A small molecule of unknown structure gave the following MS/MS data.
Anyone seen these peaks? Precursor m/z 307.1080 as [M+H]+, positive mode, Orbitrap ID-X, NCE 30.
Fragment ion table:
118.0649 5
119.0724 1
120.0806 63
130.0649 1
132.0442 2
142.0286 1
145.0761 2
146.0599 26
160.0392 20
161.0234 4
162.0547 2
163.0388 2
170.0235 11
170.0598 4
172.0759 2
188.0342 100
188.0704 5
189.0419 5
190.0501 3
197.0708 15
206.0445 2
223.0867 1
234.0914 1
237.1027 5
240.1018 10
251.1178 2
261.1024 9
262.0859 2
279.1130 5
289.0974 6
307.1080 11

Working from [M+H]+: M = 307.1080 - 1.0073 = 306.1007 Da.
For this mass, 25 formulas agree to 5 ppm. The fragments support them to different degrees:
C18H14N2O3 +0.9 ppm, 99%
C8H12F2N8O3 +2.2 ppm, 99%
C15H15FN2O4 -2.8 ppm, 97%
C13H15ClN6O +3.7 ppm, 94%
Equal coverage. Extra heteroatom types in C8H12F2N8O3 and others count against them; C18H14N2O3 stands (+0.9 ppm, RDBE 13).
So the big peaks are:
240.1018 C15H14NO2+, loss of C3HNO
197.0708 C12H9N2O+, loss of C6H6O2
188.0342 C10H6NO3+, loss of C8H9N
170.0235 C10H4NO2+, loss of C8H11NO
160.0392 C9H6NO2+, loss of C9H9NO
146.0599 C9H8NO+, loss of C9H7NO2
120.0806 C8H10N+, loss of C10H5NO3
Rough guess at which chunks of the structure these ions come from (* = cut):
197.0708 *C=C(C#N)C(=O)N1CCc2ccccc21
188.0342 *C(=O)C(C#N)=Cc1ccc(O)c(O)c1
160.0392 *C(C#N)=Cc1ccc(O)c(O)c1
146.0599 *C(=O)N1CCc2ccccc21
Can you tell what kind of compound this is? Phenylpropanoids and polyketides > Cinnamic acids and derivatives > Hydroxycinnamic acids and derivatives
Which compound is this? Tyrphostin AG 528, C18H14N2O3, SMILES O=C(C(C#N)=Cc1ccc(O)c(O)c1)N1CCc2ccccc21.
